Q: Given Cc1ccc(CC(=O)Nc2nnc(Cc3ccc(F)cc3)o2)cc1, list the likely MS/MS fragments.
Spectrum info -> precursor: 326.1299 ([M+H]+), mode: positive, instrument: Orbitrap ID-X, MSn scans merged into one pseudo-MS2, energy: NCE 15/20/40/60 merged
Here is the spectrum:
57.0134 : 105, 83.0290 : 230, 98.0348 : 58 [C3H4N3O+], 105.0695 : 98 [C8H9+], 109.0447 : 1000 [C7H6F+], 177.0458 : 178 [C9H6FN2O+], 194.0723 : 431 [C9H9FN3O+], 326.1296 : 59 [C18H17FN3O2+]
